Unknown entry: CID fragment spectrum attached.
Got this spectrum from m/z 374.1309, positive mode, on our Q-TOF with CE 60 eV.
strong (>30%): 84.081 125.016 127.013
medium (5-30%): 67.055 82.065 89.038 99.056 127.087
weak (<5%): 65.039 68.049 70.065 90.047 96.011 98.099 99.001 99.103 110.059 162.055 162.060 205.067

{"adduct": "[M+H]+", "precursor_ion": "C16H25ClN3O3S+", "diagnostic_ions": "125.016 = chlorobenzyl, 84.081 = tetrahydropyridinium (piperidine type)", "formula": "C16H24ClN3O3S", "name": "N-[(2-chlorophenyl)methyl]-4-(N-ethylmethanesulfonamido)piperidine-1-carboxamide", "smiles": "c1cccc(Cl)c1CNC(=O)N1CCC(N(CC)S(C)(=O)=O)CC1"}
